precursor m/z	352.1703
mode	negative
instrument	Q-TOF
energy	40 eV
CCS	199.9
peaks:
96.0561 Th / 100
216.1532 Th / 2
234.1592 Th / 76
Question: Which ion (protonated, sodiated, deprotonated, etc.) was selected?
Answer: [M-H]-
Question: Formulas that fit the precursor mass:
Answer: C17H27N3O3S (+0.7 ppm), C14H28FN3O4S (-2.5 ppm), C16H32ClNO3S (-4.4 ppm), C19H25F2NO3 (-7.6 ppm), C13H23N9OS (+8.4 ppm); 42 CHNOPSFCl formulas within 10 ppm
Question: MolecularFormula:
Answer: C17H27N3O3S
Question: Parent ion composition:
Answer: C17H26N3O3S-
Question: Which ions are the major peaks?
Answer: 234.1592 C13H20N3O-; 96.0561 C4H6N3-
Question: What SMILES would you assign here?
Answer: Cc1cc(NC(=O)CCC2CCCCC2)n(C2CCS(=O)(=O)C2)n1
